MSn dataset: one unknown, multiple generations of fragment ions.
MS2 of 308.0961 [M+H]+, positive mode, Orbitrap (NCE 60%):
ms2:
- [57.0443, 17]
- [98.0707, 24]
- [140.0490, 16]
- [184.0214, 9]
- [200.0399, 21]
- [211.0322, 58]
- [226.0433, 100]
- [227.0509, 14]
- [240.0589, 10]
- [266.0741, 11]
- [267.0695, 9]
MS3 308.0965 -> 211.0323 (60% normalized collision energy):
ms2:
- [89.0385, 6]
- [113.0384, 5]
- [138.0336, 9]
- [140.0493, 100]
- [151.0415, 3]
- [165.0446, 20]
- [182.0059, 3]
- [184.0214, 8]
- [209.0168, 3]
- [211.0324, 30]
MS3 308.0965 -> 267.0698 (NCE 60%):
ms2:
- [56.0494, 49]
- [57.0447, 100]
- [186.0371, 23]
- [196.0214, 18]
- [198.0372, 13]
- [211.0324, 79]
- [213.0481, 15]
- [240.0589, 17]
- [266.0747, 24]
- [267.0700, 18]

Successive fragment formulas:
C16H14N5S+ -(C4H7N3)-> C12H7N2S+
C16H14N5S+ -(C2H3N)-> C14H11N4S+
Formula:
C16H13N5S
SMILES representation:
Cc1cc(N)n(-c2ncnc3scc(-c4ccccc4)c23)n1
